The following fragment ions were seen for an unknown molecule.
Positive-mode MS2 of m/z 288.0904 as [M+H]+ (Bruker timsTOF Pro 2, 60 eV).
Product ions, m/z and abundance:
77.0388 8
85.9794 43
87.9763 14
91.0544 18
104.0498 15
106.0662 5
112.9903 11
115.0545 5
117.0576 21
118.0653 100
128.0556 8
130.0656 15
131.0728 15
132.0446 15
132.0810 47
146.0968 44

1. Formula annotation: C15H14ClN3O
2. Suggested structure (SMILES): O=C(c1ncncc1Cl)N1CCCCc2ccccc21
